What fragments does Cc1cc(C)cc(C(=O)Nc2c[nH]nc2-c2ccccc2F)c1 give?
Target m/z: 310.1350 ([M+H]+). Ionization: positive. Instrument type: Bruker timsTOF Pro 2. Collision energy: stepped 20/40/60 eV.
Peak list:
m/z 310.1357, y 1.000, annotation C18H17FN3O+; m/z 133.0657, y 0.422, annotation C9H9O+; m/z 105.0706, y 0.390; m/z 204.0572, y 0.083, annotation C10H7FN3O+; m/z 79.0551, y 0.081; m/z 77.0396, y 0.077; m/z 103.0551, y 0.077; m/z 186.0469, y 0.053, annotation C10H5FN3+
Collision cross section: 178.7
